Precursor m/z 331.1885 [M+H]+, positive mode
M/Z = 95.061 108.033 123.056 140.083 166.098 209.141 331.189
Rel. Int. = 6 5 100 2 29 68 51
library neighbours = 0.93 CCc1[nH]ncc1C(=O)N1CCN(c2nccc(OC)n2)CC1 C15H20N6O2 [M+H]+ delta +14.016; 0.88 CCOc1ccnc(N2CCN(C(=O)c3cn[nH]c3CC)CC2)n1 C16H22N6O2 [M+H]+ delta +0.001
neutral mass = 330.1804
formula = C16H22N6O2
fragments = 209.141 C10H17N4O+; 166.098 C8H12N3O+; 123.056 C6H7N2O+; 95.061 C5H7N2+
smiles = CCc1[nH]ncc1C(=O)N1CCN(c2nc(C)cc(OC)n2)CC1
instrument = Bruker timsTOF Pro 2
collision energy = 20/40/60 eV combined
ccs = 178.1
